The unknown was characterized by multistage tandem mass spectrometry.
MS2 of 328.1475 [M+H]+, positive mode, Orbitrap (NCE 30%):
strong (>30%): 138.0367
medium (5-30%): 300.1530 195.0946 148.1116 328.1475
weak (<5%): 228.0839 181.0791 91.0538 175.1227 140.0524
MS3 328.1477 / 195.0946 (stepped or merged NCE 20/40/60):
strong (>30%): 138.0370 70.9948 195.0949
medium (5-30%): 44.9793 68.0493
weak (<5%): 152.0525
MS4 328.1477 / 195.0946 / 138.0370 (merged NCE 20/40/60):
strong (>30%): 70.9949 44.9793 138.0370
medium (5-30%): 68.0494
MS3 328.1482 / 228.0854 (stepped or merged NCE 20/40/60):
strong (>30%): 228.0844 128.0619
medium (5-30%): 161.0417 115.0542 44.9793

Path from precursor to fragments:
C18H22N3OS+, minus C8H7NO gives C10H15N2S+, minus C3H7N gives C7H8NS+
Question: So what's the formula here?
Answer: C18H21N3OS
Question: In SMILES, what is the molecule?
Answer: O=C1CN(Cc2csc(C3CC3)n2)CCN1Cc1ccccc1
